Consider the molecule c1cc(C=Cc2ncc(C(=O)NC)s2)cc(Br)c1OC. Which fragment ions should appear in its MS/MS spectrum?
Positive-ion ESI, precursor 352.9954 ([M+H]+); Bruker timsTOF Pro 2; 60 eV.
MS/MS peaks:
strong (>30%): 173.030 174.038 216.048
medium (5-30%): 116.050 130.066 201.025 202.031 279.942
weak (<5%): 147.027 172.022 186.037 230.050 231.057
